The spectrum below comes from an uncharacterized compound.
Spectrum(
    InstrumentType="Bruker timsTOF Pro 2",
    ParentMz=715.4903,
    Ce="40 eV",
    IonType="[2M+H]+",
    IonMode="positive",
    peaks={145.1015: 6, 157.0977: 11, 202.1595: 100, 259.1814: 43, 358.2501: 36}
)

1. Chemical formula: C21H31N3O2
2. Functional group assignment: amide, primary amine, benzene ring
3. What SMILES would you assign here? Cc1ccccc1C1CC(N(C(=O)CNC(=O)C(N)C(C)C)C2CC2)C1
4. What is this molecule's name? (2S)-2-amino-N-({cyclopropyl[3-(2-methylphenyl)cyclobutyl]carbamoyl}methyl)-3-methylbutanamide
